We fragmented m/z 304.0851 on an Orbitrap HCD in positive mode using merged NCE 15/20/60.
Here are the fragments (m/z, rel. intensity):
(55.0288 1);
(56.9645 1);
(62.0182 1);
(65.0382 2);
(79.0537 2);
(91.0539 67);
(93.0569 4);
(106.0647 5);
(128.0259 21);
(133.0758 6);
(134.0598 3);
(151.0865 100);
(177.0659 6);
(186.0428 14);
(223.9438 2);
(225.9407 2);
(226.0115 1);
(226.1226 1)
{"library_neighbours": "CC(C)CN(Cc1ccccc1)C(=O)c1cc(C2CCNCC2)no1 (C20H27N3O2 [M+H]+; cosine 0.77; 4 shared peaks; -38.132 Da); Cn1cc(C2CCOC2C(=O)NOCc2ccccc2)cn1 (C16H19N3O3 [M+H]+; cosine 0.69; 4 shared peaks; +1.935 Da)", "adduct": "[M+H]+", "formula": "C15H14ClN3O2", "precursor_ion": "C15H15ClN3O2+", "fragments": "186.0428 C7H9ClN3O+, 151.0865 C8H11N2O+, 133.0758 C8H9N2+, 128.0259 C6H7ClN+, 91.0539 C7H7+", "smiles": "O=C(Cc1ccccc1)NNC(=O)Nc1cccc(Cl)c1"}
